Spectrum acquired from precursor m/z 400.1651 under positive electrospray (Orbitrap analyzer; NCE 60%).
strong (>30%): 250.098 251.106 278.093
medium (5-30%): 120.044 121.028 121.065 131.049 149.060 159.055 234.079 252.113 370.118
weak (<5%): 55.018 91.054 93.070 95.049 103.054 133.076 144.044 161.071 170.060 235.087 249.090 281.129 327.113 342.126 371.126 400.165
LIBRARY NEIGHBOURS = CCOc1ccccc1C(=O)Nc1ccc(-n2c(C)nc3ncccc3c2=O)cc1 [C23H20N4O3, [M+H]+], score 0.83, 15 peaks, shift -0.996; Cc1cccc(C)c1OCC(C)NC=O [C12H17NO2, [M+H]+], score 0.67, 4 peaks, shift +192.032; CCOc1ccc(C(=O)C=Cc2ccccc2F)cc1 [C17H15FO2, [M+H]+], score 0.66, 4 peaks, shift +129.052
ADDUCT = [M+H]+
FORMULA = C24H21N3O3
FRAGMENTS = 370.118 C22H16N3O3+; 278.093 C16H12N3O2+; 252.113 C15H14N3O+; 250.098 C15H12N3O+; 234.079 C15H10N2O+; 149.060 C9H9O2+; 121.065 C8H9O+; 121.028 C7H5O2+
SMILES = CCOc1ccccc1C(=O)Nc1cccc(-n2c(C)nc3ccccc3c2=O)c1
